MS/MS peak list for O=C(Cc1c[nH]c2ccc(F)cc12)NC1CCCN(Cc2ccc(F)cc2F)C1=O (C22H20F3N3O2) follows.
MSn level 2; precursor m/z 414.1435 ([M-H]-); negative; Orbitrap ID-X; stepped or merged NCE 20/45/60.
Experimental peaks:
# Major (30-100%)
148.056 [C9H7FN-] 270.104 [C15H13FN3O-] 414.144 [C22H19F3N3O2-]
# Moderate (5-30%)
41.998 [CNO-] 113.020 [C6H3F2-] 126.034 [C9H4N-] 134.041 [C8H5FN-] 137.035 [C6H5N2O2-] 146.041 [C9H5FN-] 164.051 [C9H7FNO-] 174.036 [C10H5FNO-] 394.137 [C22H18F2N3O2-]
